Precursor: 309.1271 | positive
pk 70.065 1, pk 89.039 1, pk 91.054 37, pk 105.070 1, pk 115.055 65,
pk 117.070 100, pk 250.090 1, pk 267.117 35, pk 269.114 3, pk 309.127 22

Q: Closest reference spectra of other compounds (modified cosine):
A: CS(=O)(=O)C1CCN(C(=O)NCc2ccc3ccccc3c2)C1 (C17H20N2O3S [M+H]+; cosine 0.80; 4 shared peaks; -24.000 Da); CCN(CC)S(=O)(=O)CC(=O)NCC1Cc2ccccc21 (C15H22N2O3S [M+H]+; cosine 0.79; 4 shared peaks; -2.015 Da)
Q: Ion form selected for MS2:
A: [M+H]+
Q: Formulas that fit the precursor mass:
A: C15H20N2O3S (+1.2 ppm), C13H22FO5P (+3.0 ppm), C13H25O4PS (-4.2 ppm), C15H20F4S (-7.7 ppm), C11H22ClN4O2P (+9.5 ppm); 43 CHNOPSFCl formulas within 10 ppm
Q: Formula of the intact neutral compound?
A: C15H20N2O3S
Q: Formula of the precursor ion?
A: C15H21N2O3S+
Q: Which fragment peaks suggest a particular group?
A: 91.054 = benzyl/tropylium
Q: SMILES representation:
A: CC(=O)NC1CCN(S(=O)(=O)C2CC2c2ccccc2)C1
Q: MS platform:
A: Bruker timsTOF Pro 2
Q: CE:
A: stepped 20/40/60 eV
Q: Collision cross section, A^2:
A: 166.8
